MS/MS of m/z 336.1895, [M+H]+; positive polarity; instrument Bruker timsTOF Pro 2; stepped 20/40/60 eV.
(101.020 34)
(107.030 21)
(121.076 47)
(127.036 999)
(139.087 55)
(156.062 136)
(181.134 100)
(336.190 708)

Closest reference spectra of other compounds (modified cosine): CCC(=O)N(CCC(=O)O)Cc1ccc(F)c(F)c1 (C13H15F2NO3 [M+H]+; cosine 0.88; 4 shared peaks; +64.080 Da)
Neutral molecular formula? C18H23F2N3O
Write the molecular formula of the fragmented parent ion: C18H24F2N3O+
Canonical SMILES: CC(C)n1cc(C2CN(Cc3cccc(F)c3F)CC2CO)cn1
